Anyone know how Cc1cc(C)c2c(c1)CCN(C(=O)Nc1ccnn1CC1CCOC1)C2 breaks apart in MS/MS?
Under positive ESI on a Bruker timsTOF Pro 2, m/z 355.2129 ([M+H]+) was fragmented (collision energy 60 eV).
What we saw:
110.036 46
122.036 61
128.063 35
130.073 69
155.074 53
170.098 99
173.085 100
194.093 81
Collision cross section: 192.0
